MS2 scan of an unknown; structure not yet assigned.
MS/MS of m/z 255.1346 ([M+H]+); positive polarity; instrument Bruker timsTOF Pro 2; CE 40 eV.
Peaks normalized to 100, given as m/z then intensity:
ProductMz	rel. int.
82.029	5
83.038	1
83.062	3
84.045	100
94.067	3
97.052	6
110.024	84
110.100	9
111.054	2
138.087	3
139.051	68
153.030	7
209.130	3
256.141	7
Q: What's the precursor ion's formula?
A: C12H19N2O4+
Q: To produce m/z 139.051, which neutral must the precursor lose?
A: C6H12O2
Q: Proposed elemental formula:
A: C12H18N2O4
Q: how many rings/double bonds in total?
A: 5
Q: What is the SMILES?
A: CCC(CC)(CNC(=O)c1ocnc1C)C(=O)O
